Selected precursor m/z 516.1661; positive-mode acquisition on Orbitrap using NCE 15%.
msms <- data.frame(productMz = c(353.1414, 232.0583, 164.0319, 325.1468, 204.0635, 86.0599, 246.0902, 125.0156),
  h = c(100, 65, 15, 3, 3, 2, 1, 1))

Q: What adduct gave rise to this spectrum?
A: [M+H]+
Q: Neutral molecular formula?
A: C27H25ClF3N3O2
Q: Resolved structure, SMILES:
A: CC(NC(=O)C(C)(C)Oc1ccc(C(F)(F)F)cn1)C(Cc1ccc(Cl)cc1)c1cccc(C#N)c1
